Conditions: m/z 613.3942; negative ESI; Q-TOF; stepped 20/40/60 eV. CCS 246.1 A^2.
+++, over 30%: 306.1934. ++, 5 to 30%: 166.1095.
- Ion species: [2M-H]-
- Predicted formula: C15H25N5O2
- Elemental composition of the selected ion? C30H49N10O4-
- Any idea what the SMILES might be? CC(C(=O)N1CCCCC1Cc1nn[nH]n1)C1CCOCC1
- What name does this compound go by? 2-(oxan-4-yl)-1-{2-[(2H-1,2,3,4-tetrazol-5-yl)methyl]piperidin-1-yl}propan-1-one
